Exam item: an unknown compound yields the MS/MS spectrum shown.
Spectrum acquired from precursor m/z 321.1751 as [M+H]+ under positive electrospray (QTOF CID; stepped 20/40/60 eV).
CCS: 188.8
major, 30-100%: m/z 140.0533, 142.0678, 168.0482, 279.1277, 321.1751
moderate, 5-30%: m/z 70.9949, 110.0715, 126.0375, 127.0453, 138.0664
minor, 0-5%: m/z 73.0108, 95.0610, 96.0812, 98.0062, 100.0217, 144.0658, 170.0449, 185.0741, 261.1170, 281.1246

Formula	C16H24N4OS
Groups	amide, pyrazole, thiazole
Smiles	Cc1nc(C(C)C)sc1C(=O)Nc1c(C)nn(C(C)C)c1C
